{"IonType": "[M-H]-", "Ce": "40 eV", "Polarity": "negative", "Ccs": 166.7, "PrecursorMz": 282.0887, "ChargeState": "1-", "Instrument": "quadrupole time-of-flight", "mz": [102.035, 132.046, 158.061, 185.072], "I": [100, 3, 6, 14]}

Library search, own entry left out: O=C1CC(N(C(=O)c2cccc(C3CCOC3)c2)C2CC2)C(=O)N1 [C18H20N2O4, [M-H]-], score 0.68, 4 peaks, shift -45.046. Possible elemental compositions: C15H13N3O3 (+1.0 ppm), C8H13N9OS (-1.4 ppm), C13H10FN7 (-7.8 ppm), C8H18N3O6P (+9.4 ppm); 30 CHNOPSFCl formulas within 10 ppm. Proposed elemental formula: C15H13N3O3. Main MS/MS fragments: 185.072 C11H9N2O-, 158.061 C10H8NO-, 102.035 C7H4N-. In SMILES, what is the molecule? N#Cc1ccc(C(=O)N(C2CC2)C2CC(=O)NC2=O)cc1.
